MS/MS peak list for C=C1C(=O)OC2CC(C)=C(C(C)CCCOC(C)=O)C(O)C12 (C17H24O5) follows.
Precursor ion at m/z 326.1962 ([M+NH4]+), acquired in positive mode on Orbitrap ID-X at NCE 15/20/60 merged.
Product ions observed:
309.170 30 C17H25O5+
291.160 31 C17H23O4+
245.154 21 C16H21O2+
213.128 20 C15H17O+
185.133 100 C14H17+
175.076 18 C11H11O2+
143.086 25 C11H11+
129.070 20 C10H9+
